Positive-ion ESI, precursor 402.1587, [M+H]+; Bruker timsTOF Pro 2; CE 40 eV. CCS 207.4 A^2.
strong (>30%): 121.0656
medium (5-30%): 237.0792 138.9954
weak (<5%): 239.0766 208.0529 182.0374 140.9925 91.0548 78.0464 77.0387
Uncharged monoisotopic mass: 401.1506
Determine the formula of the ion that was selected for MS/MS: C21H25ClN3O3+
Key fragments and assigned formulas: 237.0792 C12H14ClN2O+; 138.9954 C7H4ClO+; 121.0656 C8H9O+
Which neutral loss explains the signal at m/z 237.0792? C9H11NO2
Write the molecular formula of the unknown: C21H24ClN3O3
DBE: 11
Which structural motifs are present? amide; methoxy; tertiary amine; benzene ring; piperazine; aryl chloride
What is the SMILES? COc1ccc(CNC(=O)CN2CCN(C(=O)c3ccccc3Cl)CC2)cc1
